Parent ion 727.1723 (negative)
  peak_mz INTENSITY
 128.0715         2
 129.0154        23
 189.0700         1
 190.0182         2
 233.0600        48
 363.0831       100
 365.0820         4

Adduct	[2M-H]-
Formula	C14H18F2N2O5S
Precursor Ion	C28H35F4N4O10S2-
Fragments	363.0831 C14H17F2N2O5S-; 233.0600 C8H13N2O4S-
Smiles	O=C(O)C1CCN(S(=O)(=O)NCCOc2ccc(F)cc2F)CC1
Name	1-{[2-(2,4-difluorophenoxy)ethyl]sulfamoyl}piperidine-4-carboxylic acid
Instrument	Bruker timsTOF Pro 2
Collision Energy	stepped 20/40/60 eV
Ccs	262.9
